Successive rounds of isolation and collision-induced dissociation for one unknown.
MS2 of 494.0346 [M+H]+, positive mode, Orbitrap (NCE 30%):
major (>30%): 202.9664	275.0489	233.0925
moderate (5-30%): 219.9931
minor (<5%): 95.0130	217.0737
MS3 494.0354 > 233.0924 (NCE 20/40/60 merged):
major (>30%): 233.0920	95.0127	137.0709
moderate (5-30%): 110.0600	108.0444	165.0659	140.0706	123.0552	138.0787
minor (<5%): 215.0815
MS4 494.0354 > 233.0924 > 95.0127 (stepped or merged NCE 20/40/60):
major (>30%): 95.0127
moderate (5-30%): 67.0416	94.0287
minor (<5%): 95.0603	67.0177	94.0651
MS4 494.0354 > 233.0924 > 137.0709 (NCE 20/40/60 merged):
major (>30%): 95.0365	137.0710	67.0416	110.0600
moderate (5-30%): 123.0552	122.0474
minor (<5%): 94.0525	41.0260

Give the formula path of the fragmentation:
C21H18Cl2N3O5S+ -(C9H5Cl2NO2S)-> C12H13N2O3+ -(C7H10N2O)-> C5H3O2+
C21H18Cl2N3O5S+ -(C9H5Cl2NO2S)-> C12H13N2O3+ -(C5H4O2)-> C7H9N2O+
- Candidate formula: C21H17Cl2N3O5S
- SMILES: COc1ccc(NC(=O)c2ccco2)cc1NC(=S)NC(=O)c1cc(Cl)cc(Cl)c1OC
